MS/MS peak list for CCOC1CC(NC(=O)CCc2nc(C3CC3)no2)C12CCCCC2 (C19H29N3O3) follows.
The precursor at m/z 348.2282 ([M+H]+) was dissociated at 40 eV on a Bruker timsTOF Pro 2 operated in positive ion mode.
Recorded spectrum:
strong (>30%): 138.128 [C9H16N+] 121.102 [C9H13+] 93.070 [C7H9+] 79.054 [C6H7+]
medium (5-30%): 165.067 [C8H9N2O2+] 137.071 [C7H9N2O+] 120.045 [C7H6NO+] 109.076 [C6H9N2+] 109.040 [C5H5N2O+] 105.070 [C8H9+] 95.086 [C7H11+] 95.060 [C5H7N2+] 94.065 [C6H8N+] 91.054 [C7H7+] 85.065 [C5H9O+] 84.044 [C4H6NO+] 83.060 [C4H7N2+] 81.070 [C6H9+] 77.038 [C6H5+] 67.054 [C5H7+]
Collision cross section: 189.7
